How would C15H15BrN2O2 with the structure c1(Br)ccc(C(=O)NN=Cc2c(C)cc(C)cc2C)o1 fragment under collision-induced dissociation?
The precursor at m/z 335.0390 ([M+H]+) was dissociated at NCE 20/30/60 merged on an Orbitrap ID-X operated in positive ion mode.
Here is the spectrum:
| m/z | abundance | Ion |
| :--- | :--- | :--- |
| 130.0650 | 30 | C9H8N+ |
| 131.0728 | 100 | C9H9N+ |
| 146.0963 | 70 | C10H12N+ |
| 159.9392 | 17 | C4H3BrNO+ |
| 172.9233 | 54 | C5H2BrO2+ |
| 189.9500 | 53 | C5H5BrNO2+ |
| 214.9455 | 33 | C6H4BrN2O2+ |
| 335.0399 | 67 | C15H16BrN2O2+ |
